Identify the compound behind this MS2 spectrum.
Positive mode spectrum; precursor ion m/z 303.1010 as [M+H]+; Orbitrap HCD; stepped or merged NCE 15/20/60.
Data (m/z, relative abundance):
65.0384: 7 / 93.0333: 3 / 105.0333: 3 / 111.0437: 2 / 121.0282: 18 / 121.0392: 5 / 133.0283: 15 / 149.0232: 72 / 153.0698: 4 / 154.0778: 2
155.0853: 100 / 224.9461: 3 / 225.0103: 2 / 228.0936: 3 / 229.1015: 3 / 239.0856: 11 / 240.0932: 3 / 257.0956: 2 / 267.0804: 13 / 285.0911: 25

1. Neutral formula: C20H14O3
2. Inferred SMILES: O=C(O)c1ccccc1C(=O)c1ccc2c3c(cccc13)CC2
